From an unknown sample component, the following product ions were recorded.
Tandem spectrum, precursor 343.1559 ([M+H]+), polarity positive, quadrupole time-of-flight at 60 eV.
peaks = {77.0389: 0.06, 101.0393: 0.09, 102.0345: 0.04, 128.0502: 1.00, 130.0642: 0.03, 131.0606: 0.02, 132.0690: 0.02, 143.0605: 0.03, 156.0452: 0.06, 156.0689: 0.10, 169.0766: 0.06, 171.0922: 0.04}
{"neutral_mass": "342.1481", "precursor_ion": "C21H19N4O+", "diagnostic_ions": "77.0389 = phenyl", "formula": "C21H18N4O", "smiles": "O=C(NCc1nc2ccccc2n1C1CC1)c1cncc2ccccc12"}
